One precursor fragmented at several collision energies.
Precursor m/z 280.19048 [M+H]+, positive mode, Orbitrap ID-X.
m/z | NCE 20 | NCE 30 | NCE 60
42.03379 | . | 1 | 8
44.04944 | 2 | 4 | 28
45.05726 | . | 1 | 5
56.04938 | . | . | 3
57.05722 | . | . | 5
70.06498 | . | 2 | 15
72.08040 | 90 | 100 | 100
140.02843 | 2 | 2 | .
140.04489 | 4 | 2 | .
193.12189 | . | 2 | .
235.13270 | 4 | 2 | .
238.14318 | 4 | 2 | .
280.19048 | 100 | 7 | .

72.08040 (C4H10N+) becomes the base peak at high energy, while 280.19048 (C16H26NO3+) holds that role at low energy.
{"fragments": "72.08040 C4H10N+, 70.06498 C4H8N+, 44.04944 C2H6N+", "formula": "C16H25NO3", "smiles": "O=C(C)Oc1cc(C(C)C)c(OCCN(C)C)cc1C", "name": "Moxisylyte"}
